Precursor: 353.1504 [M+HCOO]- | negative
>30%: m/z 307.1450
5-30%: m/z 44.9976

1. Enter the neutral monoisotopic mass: 308.1525
2. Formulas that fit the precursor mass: C9H18F2N8O2 (+0.4 ppm), C19H20N2O2 (-0.9 ppm), C10H22FN6O2P (-1.3 ppm), C16H21FN2O3 (-4.6 ppm); 14 CHNOPSFCl formulas within 5 ppm
3. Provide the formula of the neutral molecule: C19H20N2O2
4. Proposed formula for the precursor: C20H21N2O4-
5. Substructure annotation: amide, lactam, benzene ring
6. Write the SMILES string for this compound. O=C(CCCc1ccccc1)Nc1ccc2c(c1)CCC(=O)N2
7. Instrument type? Orbitrap ID-X
8. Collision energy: NCE 15
